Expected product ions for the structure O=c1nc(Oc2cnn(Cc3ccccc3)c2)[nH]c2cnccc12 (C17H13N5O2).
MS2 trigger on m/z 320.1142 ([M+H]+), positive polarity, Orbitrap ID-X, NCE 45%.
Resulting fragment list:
mz 78.034, intensity 27
mz 91.054, intensity 999, annotation C7H7+
mz 120.032, intensity 73
mz 121.039, intensity 522
mz 164.046, intensity 49, annotation C7H6N3O2+
mz 186.054, intensity 28
mz 229.060, intensity 37, annotation C10H7N5O2+
mz 277.109, intensity 55
